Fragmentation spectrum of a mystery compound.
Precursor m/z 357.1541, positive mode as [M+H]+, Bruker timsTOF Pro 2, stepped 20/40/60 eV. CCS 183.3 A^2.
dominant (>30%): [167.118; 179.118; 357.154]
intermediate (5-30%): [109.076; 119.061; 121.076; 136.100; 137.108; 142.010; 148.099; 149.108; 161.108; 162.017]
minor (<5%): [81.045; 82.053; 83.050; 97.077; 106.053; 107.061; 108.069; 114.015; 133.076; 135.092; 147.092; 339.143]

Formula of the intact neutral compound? C16H19F3N4O2. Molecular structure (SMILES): C1COC(c2nccn2CC)C1CNC(=O)c1c[nH]c(C(F)(F)F)c1.
